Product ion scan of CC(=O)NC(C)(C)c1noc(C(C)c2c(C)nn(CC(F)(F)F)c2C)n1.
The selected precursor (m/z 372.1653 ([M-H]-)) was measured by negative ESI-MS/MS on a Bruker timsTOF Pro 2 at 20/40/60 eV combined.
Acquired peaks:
137.051:10[C7H6FN2-] 177.064:15[C7H8F3N2-] 178.078:100 189.078:9[C9H9N4O-] 198.083:27 271.082:7[C11H10F3N4O-] 272.090:24 298.103:4 299.110:4 330.153:5[C14H19F3N5O-] 357.139:7[C15H18F3N5O2-] 372.165:23[C16H21F3N5O2-]
